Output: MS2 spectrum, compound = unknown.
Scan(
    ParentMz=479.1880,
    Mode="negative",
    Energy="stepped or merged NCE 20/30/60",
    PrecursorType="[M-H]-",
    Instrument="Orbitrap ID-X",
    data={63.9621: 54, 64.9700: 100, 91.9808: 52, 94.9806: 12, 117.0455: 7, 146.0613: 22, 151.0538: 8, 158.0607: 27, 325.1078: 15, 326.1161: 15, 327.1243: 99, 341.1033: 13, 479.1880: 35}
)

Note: [M-H]- assumed; M = 479.1880 + 1.0073 = 480.1953 Da.
Considering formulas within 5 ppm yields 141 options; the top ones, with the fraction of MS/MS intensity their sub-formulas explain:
C21H29FN6O4S -0.5 ppm, 100%
C18H33ClF4N4O2S +0.8 ppm, 80%
C23H32F4O4S -1.0 ppm, 73%
C16H30ClFN10O2S +1.3 ppm, 91%
C24H28N6O3S +1.9 ppm, 100%
Equal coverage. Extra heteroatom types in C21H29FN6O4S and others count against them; C24H28N6O3S stands (+1.9 ppm, RDBE 14).
Top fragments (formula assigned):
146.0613 C9H8NO-, loss of C15H19N5O2S
91.9808 CH2NO2S-, loss of C23H25N5O
64.9700 HO2S-, loss of C24H26N6O
63.9621 O2S-, loss of C24H27N6O
Q: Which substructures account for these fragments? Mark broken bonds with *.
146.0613 *Oc1ccc2[nH]c(C)cc2c1
Conclusion: Sulfatinib, C24H28N6O3S, Cc1cc2cc(Oc3ccnc(Nc4cccc(CS(=O)(=O)NCCN(C)C)c4)n3)ccc2[nH]1.
